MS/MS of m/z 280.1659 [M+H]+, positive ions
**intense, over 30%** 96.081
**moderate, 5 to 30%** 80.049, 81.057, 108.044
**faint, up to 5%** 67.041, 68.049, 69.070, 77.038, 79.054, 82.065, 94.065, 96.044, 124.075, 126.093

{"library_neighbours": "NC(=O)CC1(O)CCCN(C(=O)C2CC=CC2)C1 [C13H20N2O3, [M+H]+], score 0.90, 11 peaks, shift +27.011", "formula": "C14H21N3O3", "fragments": "108.044 C6H6NO+, 96.081 C6H10N+, 81.057 C5H7N+", "smiles": "CNC(=O)CC1(O)CCCN(C(=O)c2[nH]ccc2C)C1", "instrument": "Bruker timsTOF Pro 2", "collision_energy": "60 eV", "ccs": "161.2"}
